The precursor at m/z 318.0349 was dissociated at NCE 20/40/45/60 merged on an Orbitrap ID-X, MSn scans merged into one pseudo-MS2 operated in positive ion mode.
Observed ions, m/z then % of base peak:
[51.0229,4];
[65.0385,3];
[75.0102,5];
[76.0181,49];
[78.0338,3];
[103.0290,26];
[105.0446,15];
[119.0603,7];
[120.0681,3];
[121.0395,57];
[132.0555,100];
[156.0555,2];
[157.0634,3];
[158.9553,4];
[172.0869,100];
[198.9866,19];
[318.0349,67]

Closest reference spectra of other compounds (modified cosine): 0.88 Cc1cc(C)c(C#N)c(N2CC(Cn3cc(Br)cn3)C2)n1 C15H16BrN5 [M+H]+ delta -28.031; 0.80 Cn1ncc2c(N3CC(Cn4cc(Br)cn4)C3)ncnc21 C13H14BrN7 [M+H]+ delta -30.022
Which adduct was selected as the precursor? [M+H]+
Which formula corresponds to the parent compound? C13H12BrN5
The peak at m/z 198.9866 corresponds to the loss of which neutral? C6H5N3
Which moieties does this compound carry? nitrile, pyridine, pyrazole, aryl bromide
Structure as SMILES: N#Cc1ccc(N2CC(Cn3cc(Br)cn3)C2)nc1
